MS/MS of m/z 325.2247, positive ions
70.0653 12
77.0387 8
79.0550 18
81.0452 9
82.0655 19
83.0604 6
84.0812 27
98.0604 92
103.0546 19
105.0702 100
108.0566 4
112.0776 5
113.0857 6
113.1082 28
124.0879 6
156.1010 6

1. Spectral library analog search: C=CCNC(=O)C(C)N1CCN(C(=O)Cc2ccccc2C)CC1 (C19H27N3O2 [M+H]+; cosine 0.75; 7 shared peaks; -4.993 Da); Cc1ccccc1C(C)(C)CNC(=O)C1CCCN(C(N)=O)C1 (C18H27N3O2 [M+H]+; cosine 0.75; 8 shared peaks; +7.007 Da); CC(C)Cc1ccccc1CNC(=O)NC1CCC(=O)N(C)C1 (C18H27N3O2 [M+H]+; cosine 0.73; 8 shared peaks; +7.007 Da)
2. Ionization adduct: [M+H]+
3. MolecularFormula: C16H28N4O3
4. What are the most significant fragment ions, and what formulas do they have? 113.1082 C6H13N2+; 98.0604 C5H8NO+; 84.0812 C5H10N+; 82.0655 C5H8N+; 79.0550 C6H7+
5. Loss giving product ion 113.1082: C10H16N2O3
6. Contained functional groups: amide, alcohol, tertiary amine
7. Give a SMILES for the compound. CC(C)(O)C(=O)N1CCCN(Cc2noc(C(C)(C)C)n2)CC1
8. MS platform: Bruker timsTOF Pro 2
9. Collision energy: 60 eV
10. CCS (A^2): 178.2
